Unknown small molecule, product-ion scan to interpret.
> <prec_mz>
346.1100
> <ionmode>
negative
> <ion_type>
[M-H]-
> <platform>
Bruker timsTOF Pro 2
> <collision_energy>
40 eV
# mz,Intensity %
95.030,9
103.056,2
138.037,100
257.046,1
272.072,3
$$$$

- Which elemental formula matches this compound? C18H18FNO5
- Enter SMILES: COc1ccc(C(CC(=O)O)NC(=O)c2cccc(F)c2)cc1OC
